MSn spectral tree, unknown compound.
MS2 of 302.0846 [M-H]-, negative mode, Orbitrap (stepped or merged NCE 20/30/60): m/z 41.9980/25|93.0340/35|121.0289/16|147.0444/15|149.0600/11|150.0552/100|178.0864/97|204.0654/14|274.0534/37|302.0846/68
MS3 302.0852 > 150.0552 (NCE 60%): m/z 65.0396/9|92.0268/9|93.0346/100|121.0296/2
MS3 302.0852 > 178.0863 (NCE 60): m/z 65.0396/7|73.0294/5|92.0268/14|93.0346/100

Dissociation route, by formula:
C16H16NO3S- -(C8H8OS)-> C8H8NO2-
C16H16NO3S- -(C6H4OS)-> C10H12NO2-
FORMULA: C16H17NO3S
SMILES: C1CC(O)(CNC(=O)Cc2cccs2)c2ccccc2O1
